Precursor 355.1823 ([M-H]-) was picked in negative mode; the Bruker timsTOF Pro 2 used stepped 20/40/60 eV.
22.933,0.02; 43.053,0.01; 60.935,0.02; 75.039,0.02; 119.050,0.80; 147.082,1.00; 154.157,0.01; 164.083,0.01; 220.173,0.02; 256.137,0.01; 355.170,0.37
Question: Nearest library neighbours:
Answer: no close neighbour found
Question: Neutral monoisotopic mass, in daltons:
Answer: 356.1900
Question: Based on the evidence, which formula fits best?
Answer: C21H25FN2O2
Question: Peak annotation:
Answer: 147.082 C10H11O-, 119.050 C8H7O-
Question: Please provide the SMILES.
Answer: CN(C)CC(NC(=O)C1CCCc2c(O)cccc21)c1ccc(F)cc1
